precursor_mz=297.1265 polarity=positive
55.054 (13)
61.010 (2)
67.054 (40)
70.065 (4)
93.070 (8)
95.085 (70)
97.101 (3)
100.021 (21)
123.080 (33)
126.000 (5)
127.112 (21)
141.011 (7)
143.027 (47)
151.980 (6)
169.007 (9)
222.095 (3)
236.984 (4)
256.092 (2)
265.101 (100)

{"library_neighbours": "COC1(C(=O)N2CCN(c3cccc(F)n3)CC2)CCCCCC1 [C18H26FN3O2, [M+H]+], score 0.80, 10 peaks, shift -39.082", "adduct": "[M+H]+", "neutral_mass": "296.1195", "formula": "C14H20N2O3S", "fragments": "265.101 C13H17N2O2S+, 143.027 C5H7N2OS+, 123.080 C8H11O+, 95.085 C7H11+, 67.054 C5H7+", "neutral_losses": "CH4O (methanol) to 265.101", "groups": "amide, methoxy, thiophene", "smiles": "COC1(C(=O)Nc2csc(C(N)=O)c2)CCCCCC1", "instrument": "Orbitrap ID-X", "collision_energy": "NCE 15/20/60 merged"}
